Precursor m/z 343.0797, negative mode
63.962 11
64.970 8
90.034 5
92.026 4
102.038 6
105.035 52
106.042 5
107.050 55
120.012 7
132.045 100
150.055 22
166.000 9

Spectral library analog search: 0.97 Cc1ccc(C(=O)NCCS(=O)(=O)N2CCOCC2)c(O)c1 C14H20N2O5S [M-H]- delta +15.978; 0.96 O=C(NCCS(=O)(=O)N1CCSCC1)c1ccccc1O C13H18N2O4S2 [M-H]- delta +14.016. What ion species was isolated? [M-H]-. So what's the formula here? C14H20N2O4S2. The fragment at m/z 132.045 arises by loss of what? C6H13NO3S2. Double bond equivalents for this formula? 6. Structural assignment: C1CN(S(=O)(=O)CCNC(=O)c2ccc(C)cc2O)CCS1. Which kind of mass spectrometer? Bruker timsTOF Pro 2. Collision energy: 60 eV. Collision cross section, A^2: 174.0.
